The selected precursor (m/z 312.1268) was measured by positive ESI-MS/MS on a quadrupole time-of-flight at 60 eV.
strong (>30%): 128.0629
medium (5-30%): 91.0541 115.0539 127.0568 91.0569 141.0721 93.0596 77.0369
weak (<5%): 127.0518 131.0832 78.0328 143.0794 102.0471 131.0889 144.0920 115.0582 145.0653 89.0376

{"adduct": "[M+H]+", "formula": "C15H21NO4S", "smiles": "S(=O)(=O)(CC)CC(=O)NCC1CCOC1c1ccccc1"}
